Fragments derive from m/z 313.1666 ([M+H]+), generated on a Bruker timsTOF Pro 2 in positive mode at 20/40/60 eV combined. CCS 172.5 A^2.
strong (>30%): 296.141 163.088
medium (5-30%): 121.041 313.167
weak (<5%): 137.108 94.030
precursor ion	C17H21N4O2+
neutral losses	H3N (ammonia) to 296.141
formula	C17H20N4O2
smiles	Cc1ccc(C(N)=O)cc1NC(=O)c1cnn2c1CC(C)CC2
name	N-(5-carbamoyl-2-methylphenyl)-5-methyl-4H,5H,6H,7H-pyrazolo[1,5-a]pyridine-3-carboxamide
